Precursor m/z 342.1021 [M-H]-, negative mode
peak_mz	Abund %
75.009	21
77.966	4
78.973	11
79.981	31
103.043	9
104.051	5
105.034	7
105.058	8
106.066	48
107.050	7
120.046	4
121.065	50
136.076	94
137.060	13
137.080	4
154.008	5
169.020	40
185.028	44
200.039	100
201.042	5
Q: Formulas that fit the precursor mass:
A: C15H21NO6S (+1.2 ppm), C17H18N3O3P (+2.3 ppm), C16H17N5O2S (-2.7 ppm); 68 CHNOPSFCl formulas within 10 ppm
Q: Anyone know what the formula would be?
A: C15H21NO6S
Q: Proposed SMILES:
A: COCc1cccc(S(=O)(=O)N2CCC(OCC(=O)O)CC2)c1
Q: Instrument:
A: Bruker timsTOF Pro 2
Q: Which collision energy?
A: 60 eV
Q: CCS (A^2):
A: 175.4
